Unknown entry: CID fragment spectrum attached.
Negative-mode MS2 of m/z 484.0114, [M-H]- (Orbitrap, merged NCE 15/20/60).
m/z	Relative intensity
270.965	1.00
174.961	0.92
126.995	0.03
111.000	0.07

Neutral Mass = 485.0192
Precursor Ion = C20H19ClNO5S3-
Fragments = 270.965 C11H8ClO2S2-
Formula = C20H20ClNO5S3
Rdbe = 11
Groups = sulfone; sulfonamide; benzene ring; thiophene; aryl chloride
Smiles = CCOc1ccc(S(=O)(=O)NCC(c2cccs2)S(=O)(=O)c2ccc(Cl)cc2)cc1
